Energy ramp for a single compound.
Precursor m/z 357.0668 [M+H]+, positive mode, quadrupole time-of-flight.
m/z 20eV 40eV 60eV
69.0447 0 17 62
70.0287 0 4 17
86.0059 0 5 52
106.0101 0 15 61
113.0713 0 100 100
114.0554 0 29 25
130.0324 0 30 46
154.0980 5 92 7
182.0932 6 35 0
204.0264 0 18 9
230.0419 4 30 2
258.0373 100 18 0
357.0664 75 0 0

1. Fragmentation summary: 258.0373 C9H12N3O2S2+; 230.0419 C8H12N3OS2+; 106.0101 C3H2F2NO+; 86.0059 C3H4NS+; 70.0287 C3H4NO+
2. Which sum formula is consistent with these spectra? C11H15F3N4O2S2
3. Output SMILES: CC(Sc1nnc(N2CCOCC2)s1)C(=O)NCC(F)(F)F
